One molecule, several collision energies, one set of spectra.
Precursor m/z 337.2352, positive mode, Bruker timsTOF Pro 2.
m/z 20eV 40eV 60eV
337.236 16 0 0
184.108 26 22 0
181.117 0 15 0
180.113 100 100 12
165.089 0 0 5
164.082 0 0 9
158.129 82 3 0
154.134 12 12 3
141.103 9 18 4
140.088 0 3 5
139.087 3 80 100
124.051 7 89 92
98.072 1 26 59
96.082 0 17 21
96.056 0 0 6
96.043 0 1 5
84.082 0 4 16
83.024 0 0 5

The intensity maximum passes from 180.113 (C9H14N3O+) at low energy to 139.087 (C7H11N2O+) at high energy.
{"adduct": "[M+H]+", "formula": "C16H28N6O2", "smiles": "Cn1nc(C(C)(C)C)cc1NC(=O)NC1CCN(CC(N)=O)CC1"}
